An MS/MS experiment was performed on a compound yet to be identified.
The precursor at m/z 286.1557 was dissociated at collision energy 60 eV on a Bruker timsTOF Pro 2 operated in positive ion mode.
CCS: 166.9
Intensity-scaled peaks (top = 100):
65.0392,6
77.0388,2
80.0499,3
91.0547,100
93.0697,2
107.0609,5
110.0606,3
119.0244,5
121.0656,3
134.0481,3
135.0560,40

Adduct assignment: [M+NH4]+. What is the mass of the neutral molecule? 268.1223. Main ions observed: 119.0244 C6H3N2O+, 107.0609 C6H7N2+, 91.0547 C7H7+, 80.0499 C5H6N+. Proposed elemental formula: C13H17FN2O3. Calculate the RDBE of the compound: 6. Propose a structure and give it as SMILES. Fc1ccc(CC(=O)N(CCOC)CC(N)=O)cc1. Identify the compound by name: 2-[2-(4-fluorophenyl)-N-(2-methoxyethyl)acetamido]acetamide.
